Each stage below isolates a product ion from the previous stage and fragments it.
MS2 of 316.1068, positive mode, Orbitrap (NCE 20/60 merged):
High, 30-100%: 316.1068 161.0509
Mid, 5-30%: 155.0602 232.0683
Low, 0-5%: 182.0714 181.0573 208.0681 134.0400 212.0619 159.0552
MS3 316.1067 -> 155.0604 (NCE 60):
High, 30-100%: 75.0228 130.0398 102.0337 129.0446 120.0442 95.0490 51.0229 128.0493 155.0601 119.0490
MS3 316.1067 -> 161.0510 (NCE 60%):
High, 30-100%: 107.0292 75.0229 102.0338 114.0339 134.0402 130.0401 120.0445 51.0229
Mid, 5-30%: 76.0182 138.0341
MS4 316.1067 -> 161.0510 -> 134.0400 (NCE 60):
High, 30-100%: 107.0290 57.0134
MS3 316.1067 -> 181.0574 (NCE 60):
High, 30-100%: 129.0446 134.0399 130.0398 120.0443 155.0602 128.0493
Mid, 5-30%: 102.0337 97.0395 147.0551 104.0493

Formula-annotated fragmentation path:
C14H14F4N3O+ -(C4H7F4NO)-> C10H7N2+
C14H14F4N3O+ -(C5H8F3NO)-> C9H6FN2+ -(CHN)-> C8H5FN+
C14H14F4N3O+ -(C5H7F2NO)-> C9H7F2N2+
ADDUCT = [M+H]+
FORMULA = C14H13F4N3O
SMILES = FC(F)c1nc(N2CCOC(C(F)F)C2)c2ccccc2n1
